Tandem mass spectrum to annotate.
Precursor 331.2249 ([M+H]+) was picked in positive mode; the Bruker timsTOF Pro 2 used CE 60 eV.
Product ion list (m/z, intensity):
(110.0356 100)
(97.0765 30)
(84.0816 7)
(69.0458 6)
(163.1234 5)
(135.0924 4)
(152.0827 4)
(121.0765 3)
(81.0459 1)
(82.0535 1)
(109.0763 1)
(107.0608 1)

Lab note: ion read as [M+H]+, so M = 331.2249 - 1.0073 = 330.2176 Da.
We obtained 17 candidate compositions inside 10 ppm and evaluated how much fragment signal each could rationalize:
C14H27FN6O2 -1.0 ppm, 100%
C17H26N6O +2.5 ppm, 100%
C15H31N4O2P -2.5 ppm, 100%
C16H30N2O5 +6.5 ppm, 92%
C14H30N6OS -7.7 ppm, 100%
Fragment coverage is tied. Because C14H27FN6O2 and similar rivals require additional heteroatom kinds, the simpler C17H26N6O is chosen (+2.5 ppm; RDBE 8).
Product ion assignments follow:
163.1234 C10H15N2+, loss of C7H12N4O
152.0827 C7H10N3O+, loss of C10H17N3
135.0924 C8H11N2+, loss of C9H16N4O
110.0356 C4H4N3O+, loss of C13H23N3
97.0765 C5H9N2+, loss of C12H18N4O
84.0816 C5H10N+, loss of C12H17N5O; tetrahydropyridinium (piperidine type)
69.0458 C3H5N2+, loss of C14H22N4O
The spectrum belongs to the C17H26N6O compound CCn1ccnc1C1CCCCN1C(=O)c1cnn(C(C)C)c1N.
A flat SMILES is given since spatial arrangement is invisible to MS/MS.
